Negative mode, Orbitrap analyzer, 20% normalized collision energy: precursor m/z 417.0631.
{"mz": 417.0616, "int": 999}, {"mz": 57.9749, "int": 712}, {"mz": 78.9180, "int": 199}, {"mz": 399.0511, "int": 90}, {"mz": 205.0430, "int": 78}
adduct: [M-H]-
formula: C20H23BrN2OS
fragments: 399.0511 C20H20BrN2S-, 78.9180 Br-, 57.9749 CNS-
smiles: CN(Cc1ccccc1)C(=S)NC(=O)c1ccc(C(C)(C)C)c(Br)c1
